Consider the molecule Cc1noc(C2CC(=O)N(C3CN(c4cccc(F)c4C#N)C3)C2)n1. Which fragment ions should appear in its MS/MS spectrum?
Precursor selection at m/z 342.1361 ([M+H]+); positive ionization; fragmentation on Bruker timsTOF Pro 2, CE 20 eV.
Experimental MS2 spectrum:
mz,intensity,formula
149.052,12,C8H6FN2+
168.077,11,C7H10N3O2+
175.067,100,C10H8FN2+
194.093,9,C9H12N3O2+
204.094,10,C11H11FN3+
258.105,5,C14H13FN3O+
342.137,68,C17H17FN5O2+
